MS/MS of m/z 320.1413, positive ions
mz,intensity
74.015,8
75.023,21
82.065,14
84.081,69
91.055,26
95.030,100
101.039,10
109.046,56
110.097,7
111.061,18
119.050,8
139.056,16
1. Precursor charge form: [M+H]+
2. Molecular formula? C16H18FN3O3
3. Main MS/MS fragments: 111.061 C7H8F+; 109.046 C7H6F+; 95.030 C6H4F+; 84.081 C5H10N+; 75.023 C6H3+
4. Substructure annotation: amide, benzene ring, piperidine, aryl fluoride
5. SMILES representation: CC(Oc1cccc(F)c1)C(=O)N1CCCCC1c1ncon1
6. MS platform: Bruker timsTOF Pro 2
7. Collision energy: 60 eV
8. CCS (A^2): 170.1
